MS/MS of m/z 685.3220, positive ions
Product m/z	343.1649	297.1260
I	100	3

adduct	[2M+H]+
formula	C19H22N2O4
precursor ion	C38H45N4O8+
instrument	Bruker timsTOF Pro 2
collision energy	20 eV
ccs	253.5
